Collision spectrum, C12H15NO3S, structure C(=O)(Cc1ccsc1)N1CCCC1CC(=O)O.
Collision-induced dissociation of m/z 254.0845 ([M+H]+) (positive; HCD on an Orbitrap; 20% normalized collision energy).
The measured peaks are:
70.065 92 C4H8N+
97.011 10 C5H5S+
112.076 3 C6H10NO+
130.086 43 C6H12NO2+
194.064 100 C10H12NOS+
236.074 59 C12H14NO2S+
254.085 20 C12H16NO3S+
